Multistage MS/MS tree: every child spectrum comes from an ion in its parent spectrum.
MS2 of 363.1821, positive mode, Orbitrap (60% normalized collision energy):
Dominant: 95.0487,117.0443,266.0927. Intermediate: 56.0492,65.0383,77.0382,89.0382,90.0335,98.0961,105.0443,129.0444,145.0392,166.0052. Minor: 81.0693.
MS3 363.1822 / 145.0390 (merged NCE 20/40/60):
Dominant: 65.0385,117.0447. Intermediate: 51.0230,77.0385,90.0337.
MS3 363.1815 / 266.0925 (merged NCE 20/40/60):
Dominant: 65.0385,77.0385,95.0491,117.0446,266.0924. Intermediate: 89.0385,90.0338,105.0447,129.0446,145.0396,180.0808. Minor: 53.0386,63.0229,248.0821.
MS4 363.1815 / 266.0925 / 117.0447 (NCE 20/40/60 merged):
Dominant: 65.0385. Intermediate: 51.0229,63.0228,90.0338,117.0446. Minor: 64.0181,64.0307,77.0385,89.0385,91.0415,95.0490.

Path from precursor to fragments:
C21H23N4O2+, minus C6H11N gives C15H12N3O2+
What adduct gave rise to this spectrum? [M+H]+
Which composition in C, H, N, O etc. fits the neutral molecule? C21H22N4O2
Translate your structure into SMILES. CC1CN(C(=O)c2nc(-c3ccccc3)n(-c3ccccc3)n2)CC(C)O1
